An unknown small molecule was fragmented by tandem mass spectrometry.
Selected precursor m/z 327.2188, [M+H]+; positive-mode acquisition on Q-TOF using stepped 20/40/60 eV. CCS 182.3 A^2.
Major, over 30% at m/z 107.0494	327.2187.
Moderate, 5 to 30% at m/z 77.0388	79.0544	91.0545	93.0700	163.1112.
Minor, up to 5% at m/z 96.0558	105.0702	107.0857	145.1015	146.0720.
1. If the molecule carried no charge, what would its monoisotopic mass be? 326.2107
2. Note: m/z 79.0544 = C6H7+
3. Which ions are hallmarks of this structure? 91.0545 = benzyl/tropylium, 77.0388 = phenyl
4. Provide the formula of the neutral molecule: C19H26N4O
5. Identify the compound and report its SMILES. c1cnc(NC2CCN(Cc3cccc(OCC(C)C)c3)C2)nc1
